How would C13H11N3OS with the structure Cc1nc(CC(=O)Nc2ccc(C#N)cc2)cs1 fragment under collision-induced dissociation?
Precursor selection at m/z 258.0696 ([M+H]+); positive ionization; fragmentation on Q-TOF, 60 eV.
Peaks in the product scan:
70.995 ... 100
90.034 ... 2 "C6H4N+"
92.050 ... 4 "C6H6N+"
102.034 ... 3 "C7H4N+"
112.021 ... 66 "C5H6NS+"
119.061 ... 4 "C7H7N2+"
Ion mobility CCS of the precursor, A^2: 165.4
